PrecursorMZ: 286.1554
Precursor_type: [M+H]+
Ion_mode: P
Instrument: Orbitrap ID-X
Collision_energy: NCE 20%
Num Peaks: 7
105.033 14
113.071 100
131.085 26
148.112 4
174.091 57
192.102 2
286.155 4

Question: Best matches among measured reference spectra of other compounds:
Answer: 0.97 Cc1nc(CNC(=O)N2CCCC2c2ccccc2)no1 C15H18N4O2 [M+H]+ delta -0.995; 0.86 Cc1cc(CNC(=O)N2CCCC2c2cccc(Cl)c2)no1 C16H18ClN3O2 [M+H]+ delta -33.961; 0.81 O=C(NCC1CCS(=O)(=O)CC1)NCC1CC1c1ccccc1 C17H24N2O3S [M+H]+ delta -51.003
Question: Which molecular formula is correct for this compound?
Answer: C16H19N3O2
Question: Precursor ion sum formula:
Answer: C16H20N3O2+
Question: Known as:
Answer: N-[(5-methyl-1,2-oxazol-3-yl)methyl]-2-phenylpyrrolidine-1-carboxamide
Question: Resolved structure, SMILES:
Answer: Cc1cc(CNC(=O)N2CCCC2c2ccccc2)no1
